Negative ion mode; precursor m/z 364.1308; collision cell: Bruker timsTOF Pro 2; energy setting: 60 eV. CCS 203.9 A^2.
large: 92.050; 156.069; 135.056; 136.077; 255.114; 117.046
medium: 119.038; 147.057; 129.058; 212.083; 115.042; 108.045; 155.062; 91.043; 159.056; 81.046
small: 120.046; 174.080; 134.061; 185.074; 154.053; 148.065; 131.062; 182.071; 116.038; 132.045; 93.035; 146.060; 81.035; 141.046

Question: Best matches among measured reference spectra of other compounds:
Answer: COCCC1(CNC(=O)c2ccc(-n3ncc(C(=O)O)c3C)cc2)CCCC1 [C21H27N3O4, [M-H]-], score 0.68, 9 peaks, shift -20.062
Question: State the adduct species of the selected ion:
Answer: [M-H]-
Question: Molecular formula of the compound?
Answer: C20H19N3O4
Question: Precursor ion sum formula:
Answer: C20H18N3O4-
Question: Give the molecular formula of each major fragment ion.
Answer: 156.069 C10H8N2-; 136.077 C8H10NO-; 92.050 C6H6N-
Question: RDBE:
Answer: 13
Question: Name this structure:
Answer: 1-{4-[2-(furan-2-yl)pyrrolidine-1-carbonyl]phenyl}-5-methyl-1H-pyrazole-4-carboxylic acid
Question: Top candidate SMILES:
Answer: Cc1c(C(=O)O)cnn1-c1ccc(C(=O)N2CCCC2c2ccco2)cc1
